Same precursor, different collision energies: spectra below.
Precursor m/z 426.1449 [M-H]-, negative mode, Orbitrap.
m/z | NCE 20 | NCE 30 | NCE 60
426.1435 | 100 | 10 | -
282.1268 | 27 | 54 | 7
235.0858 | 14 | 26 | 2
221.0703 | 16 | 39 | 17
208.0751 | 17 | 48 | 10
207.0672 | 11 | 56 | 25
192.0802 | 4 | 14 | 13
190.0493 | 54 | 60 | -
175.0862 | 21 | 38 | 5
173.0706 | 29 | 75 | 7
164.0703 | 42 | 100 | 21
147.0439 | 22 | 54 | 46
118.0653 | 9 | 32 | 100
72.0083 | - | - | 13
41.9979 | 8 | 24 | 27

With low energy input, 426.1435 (C25H20N3O4-) is the prominent product ion; with high energy input, 118.0653 (C8H8N-) is.
FRAGMENTS: 235.0858 C15H11N2O-; 221.0703 C14H9N2O-; 190.0493 C10H8NO3-; 164.0703 C9H10NO2-; 118.0653 C8H8N-; 72.0083 C2H2NO2-; 41.9979 CNO-
FORMULA: C25H21N3O4
SMILES: O=C(Cn1nc(-c2ccc3ccccc3c2)ccc1=O)NC(Cc1ccccc1)C(=O)O
